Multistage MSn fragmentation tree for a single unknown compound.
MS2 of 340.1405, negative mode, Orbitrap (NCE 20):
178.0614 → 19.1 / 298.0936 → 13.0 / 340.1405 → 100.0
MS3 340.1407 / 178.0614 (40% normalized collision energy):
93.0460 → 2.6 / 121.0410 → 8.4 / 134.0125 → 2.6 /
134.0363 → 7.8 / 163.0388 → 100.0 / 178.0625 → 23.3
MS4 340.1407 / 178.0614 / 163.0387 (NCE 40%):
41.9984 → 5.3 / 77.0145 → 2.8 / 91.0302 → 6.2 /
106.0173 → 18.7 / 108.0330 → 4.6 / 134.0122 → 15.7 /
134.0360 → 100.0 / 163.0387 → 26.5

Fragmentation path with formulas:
C17H18N5O3-, minus C9H10N2O gives C8H8N3O2-, minus CH3 gives C7H5N3O2-
adduct	[M-H]-
formula	C17H19N5O3
smiles	CCCn1c(C(=O)Nc2cccnc2)cc2c(=O)n(C)c(=O)n(C)c21
